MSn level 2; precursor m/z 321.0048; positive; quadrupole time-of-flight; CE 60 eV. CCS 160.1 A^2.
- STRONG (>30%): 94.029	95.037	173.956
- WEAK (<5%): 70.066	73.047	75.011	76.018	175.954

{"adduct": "[M+H]+", "formula": "C11H11BrF2N2O2", "precursor_ion": "C11H12BrF2N2O2+", "fragments": "94.029 C5H4NO+", "smiles": "O=C(C(F)F)N1CCC(Oc2cncc(Br)c2)C1"}
